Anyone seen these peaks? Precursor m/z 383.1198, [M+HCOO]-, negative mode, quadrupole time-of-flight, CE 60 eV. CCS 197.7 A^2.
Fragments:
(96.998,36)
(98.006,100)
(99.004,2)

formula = C15H19FN4O2S
smiles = Cc1cc(CN2CC(F)CC2CNC(=O)Nc2ccsc2)on1
